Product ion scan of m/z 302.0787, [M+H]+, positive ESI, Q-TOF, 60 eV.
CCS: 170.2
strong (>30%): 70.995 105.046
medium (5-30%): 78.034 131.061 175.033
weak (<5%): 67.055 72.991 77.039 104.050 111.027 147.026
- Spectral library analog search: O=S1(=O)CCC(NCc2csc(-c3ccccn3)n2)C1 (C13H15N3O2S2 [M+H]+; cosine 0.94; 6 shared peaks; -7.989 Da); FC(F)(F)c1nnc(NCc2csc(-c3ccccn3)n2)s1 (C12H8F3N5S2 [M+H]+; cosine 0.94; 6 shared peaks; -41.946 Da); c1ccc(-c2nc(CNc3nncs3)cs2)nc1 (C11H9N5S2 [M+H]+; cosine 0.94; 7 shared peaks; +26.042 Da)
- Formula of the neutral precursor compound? C15H15N3S2
- In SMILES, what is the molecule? c1ccc(-c2nc(CNCCc3cccs3)cs2)nc1
